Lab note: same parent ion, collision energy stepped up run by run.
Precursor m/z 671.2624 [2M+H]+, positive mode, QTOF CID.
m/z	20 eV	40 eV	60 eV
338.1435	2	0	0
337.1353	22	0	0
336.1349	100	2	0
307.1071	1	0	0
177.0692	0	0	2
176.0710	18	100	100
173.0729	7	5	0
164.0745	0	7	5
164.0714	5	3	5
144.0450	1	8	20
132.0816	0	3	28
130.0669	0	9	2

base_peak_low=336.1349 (C19H18N3O3+); base_peak_high=176.0710 (C10H10NO2+)
Fragments	336.1349 C19H18N3O3+, 176.0710 C10H10NO2+, 144.0450 C9H6NO+, 132.0816 C9H10N+
Formula	C19H17N3O3
Smiles	O=C(NCc1ccc(N2CCOC2=O)cc1)c1cc2ccccc2[nH]1
